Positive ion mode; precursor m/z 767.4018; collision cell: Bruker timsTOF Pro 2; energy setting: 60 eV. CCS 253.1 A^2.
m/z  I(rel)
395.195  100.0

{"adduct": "[2M+Na]+", "formula": "C21H28N2O4", "fragments": "395.195 C21H28N2NaO4+"}
